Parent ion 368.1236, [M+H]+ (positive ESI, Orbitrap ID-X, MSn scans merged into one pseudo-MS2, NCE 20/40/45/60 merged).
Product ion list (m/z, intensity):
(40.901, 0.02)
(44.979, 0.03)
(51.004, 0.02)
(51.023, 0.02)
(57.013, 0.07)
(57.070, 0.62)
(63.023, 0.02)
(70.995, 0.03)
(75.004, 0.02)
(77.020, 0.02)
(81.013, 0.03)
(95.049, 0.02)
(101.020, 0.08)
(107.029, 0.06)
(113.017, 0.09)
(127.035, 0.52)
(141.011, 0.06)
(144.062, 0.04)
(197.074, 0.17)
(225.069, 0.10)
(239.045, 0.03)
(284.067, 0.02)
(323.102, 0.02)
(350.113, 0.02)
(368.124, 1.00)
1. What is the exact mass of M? 367.1166
2. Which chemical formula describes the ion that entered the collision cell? C17H20F2N3O2S+
3. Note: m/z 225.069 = C10H13N2O2S+
4. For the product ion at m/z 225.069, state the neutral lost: C7H7F2N
5. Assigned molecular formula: C17H19F2N3O2S
6. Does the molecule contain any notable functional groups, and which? amide, benzene ring, thiazole, aryl fluoride
7. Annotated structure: CC(C)(C)C(=O)Nc1nc(CC(=O)NCc2c(F)cccc2F)cs1
